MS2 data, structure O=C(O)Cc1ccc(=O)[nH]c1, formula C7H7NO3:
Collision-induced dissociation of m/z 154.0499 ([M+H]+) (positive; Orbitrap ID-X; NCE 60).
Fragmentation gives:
# +++ (30-100%)
80.049 [C5H6N+] 109.052 [C6H7NO+] 53.038
# ++ (5-30%)
91.041 [C6H5N+] 81.033 108.044 [C6H6NO+] 80.013 90.033 [C6H4N+]
# + (0-5%)
63.023 64.030 65.038 52.018
